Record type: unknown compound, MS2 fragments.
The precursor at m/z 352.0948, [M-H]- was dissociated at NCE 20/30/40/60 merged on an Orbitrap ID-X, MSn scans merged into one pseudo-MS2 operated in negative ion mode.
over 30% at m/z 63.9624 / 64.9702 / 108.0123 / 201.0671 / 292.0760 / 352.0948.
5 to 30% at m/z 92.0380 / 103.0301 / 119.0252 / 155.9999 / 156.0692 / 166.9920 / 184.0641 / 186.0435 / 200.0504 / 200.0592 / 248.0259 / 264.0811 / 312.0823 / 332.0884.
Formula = C13H18F3N3O3S
Groups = amide, sulfonamide, pyridine, trifluoromethyl
Smiles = CCC(CC(F)(F)F)C(=O)Nc1ccc(S(=O)(=O)N(C)C)cn1
